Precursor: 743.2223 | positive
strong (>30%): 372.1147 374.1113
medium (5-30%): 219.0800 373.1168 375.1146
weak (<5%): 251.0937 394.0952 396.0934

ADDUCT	[2M+H]+
FORMULA	C16H22ClN3O3S
SMILES	O=C(CCN1CCCS1(=O)=O)N1CCNCC1c1cccc(Cl)c1
INSTRUMENT	Bruker timsTOF Pro 2
COLLISION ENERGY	40 eV
CCS	256.5
